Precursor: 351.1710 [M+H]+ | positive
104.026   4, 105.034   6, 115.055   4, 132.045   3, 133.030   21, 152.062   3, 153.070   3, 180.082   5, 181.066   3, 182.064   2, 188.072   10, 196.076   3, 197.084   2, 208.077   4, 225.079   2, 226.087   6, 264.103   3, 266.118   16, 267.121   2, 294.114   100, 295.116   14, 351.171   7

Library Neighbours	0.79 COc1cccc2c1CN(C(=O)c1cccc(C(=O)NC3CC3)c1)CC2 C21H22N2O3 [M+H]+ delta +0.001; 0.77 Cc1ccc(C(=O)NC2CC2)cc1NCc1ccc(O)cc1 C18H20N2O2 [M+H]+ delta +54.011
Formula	C21H22N2O3
Diagnostic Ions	105.034 = benzoyl
Smiles	Cc1ccc2c(c1)N(C(=O)c1cccc(C(=O)NC3CC3)c1)CC(C)O2
Name	N-cyclopropyl-3-(2,6-dimethyl-3,4-dihydro-2H-1,4-benzoxazine-4-carbonyl)benzamide
Instrument	Bruker timsTOF Pro 2
Collision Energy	20/40/60 eV combined
Ccs	183.7
